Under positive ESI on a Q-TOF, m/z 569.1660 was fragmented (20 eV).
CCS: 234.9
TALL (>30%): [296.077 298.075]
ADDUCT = [2M+Na]+
NEUTRAL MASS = 273.0880
FORMULA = C11H16ClN3O3
PRECURSOR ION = C22H32Cl2N6NaO6+
FRAGMENTS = 296.077 C11H16ClN3NaO3+
